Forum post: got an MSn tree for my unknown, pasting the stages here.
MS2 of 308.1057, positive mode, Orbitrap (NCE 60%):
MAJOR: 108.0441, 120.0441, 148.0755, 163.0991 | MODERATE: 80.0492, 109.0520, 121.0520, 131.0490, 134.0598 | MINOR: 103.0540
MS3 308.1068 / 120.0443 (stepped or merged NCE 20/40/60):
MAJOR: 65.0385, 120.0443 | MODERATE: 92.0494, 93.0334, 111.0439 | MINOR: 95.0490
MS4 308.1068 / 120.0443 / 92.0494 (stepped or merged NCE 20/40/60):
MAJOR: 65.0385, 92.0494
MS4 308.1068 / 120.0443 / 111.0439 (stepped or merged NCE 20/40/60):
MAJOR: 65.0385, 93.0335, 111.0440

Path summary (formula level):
C14H18N3O3S+, minus C7H12N2O2S gives C7H6NO+, minus CO gives C6H6N+
{"adduct": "[M+H]+", "formula": "C14H17N3O3S", "smiles": "CCC1CN(S(=O)(=O)c2cn(C)cn2)c2ccccc2O1", "name": "2-ethyl-4-[(1-methyl-1H-imidazol-4-yl)sulfonyl]-3,4-dihydro-2H-1,4-benzoxazine"}
